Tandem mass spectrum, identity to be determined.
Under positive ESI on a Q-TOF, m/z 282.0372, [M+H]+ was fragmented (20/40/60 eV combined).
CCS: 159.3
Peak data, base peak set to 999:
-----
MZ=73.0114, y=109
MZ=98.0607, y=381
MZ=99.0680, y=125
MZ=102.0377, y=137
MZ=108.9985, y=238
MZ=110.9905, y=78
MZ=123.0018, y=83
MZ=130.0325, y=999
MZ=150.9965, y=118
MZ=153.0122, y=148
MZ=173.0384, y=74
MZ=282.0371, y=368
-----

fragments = 153.0122 C6H5N2OS+; 130.0325 C5H8NOS+; 98.0607 C5H8NO+
formula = C11H11N3O2S2
rdbe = 8
smiles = CN1CCC(Sc2nnc(-c3cccs3)o2)C1=O
